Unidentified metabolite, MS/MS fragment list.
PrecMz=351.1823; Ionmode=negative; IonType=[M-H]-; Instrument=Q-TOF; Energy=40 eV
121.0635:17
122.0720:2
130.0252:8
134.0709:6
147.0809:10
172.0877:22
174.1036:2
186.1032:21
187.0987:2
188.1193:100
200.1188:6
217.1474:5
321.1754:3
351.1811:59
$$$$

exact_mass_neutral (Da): 352.1899. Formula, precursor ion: C20H23N4O2-. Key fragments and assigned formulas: 200.1188 C12H14N3-; 188.1193 C11H14N3-; 186.1032 C11H12N3-; 172.0877 C10H10N3-; 134.0709 C7H8N3-. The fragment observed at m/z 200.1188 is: C12H14N3-. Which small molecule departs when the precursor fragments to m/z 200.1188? C8H9NO2. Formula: C20H24N4O2. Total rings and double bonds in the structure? 11. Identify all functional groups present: amide, alcohol, benzene ring, pyrrolidine. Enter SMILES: O=C(c1ccc(CO)cc1)N1CC(c2nc(C3CC3)n[nH]2)C(C2CC2)C1. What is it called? {4-[(3R,4R)-3-cyclopropyl-4-(3-cyclopropyl-1H-1,2,4-triazol-5-yl)pyrrolidine-1-carbonyl]phenyl}methanol.
